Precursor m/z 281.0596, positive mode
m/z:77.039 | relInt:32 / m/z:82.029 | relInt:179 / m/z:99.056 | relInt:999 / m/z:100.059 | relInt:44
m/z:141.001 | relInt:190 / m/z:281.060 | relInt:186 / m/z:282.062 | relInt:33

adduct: [M+H]+
formula: C12H12N2O4S
fragments: 141.001 C6H5O2S+; 99.056 C4H7N2O+; 82.029 C4H4NO+; 77.039 C6H5+
smiles: c1c(C)noc1NC(=O)CS(=O)(=O)c1ccccc1
name: 2-(benzenesulfonyl)-N-(3-methyl-1,2-oxazol-5-yl)acetamide
instrument: Bruker timsTOF Pro 2
collision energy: 20 eV
ccs: 163.1
